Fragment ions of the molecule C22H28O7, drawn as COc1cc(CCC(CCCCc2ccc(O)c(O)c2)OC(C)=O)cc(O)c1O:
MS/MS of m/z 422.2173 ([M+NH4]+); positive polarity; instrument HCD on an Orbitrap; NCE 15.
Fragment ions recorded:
[
153.0547; 10 = C8H9O3+
205.1224; 6 = C13H17O2+
345.1695; 100 = C20H25O5+
]
